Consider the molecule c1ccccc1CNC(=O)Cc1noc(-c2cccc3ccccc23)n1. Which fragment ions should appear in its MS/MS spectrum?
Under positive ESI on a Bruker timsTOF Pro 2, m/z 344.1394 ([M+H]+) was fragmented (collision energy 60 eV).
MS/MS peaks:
65.0389; 5
91.0541; 100
127.0545; 9
178.0650; 3
Ion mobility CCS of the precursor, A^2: 188.2
